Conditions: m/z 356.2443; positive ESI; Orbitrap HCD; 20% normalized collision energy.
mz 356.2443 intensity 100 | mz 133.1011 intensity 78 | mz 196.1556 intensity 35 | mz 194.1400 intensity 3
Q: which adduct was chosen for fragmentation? [M+H]+
Elemental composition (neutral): C20H29N5O
Major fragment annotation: 196.1556 C9H18N5+, 133.1011 C10H13+
Structure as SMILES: Cc1ccc(C(C)(C)C(=O)N2CCC(c3nc(N(C)C)n[nH]3)CC2)cc1
